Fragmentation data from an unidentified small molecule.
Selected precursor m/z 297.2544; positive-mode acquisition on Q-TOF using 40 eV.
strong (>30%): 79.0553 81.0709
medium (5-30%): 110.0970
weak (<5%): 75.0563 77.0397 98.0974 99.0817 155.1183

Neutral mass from [M+H]+: 297.2544 - 1.0073 = 296.2471 Da.
Candidate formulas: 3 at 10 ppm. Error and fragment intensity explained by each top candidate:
C17H32N2O2 +2.5 ppm, 97%
C10H29FN8O +7.7 ppm, 25%
C12H30F2N6 -9.7 ppm, 0%
C17H32N2O2 explains the most fragment signal, so it is taken as the formula (+2.5 ppm, 3 rings plus double bonds).
Proposed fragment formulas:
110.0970 C7H12N+, loss of C10H21NO2
98.0974 C6H12N+, loss of C11H21NO2
81.0709 C6H9+, loss of C11H24N2O2
79.0553 C6H7+, loss of C11H26N2O2
77.0397 C6H5+, loss of C11H28N2O2
The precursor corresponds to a C17H32N2O2 species with structure C1C(OCC(C)C)C(C)(C)C1N(CC(N)=O)C1CCCC1.
